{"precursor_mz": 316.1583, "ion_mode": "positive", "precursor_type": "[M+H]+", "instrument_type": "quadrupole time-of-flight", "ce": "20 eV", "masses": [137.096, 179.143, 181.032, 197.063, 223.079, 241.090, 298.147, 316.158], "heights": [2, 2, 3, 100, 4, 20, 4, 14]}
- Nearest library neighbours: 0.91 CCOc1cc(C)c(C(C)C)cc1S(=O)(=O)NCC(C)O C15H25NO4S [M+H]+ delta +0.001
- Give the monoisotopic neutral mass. 315.1504
- Composition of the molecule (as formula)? C15H25NO4S
- Rings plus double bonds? 4
- Please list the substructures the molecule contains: alcohol; sulfonamide; benzene ring
- Best-matching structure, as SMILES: CCOc1cc(C)c(C(C)C)cc1S(=O)(=O)NCCCO
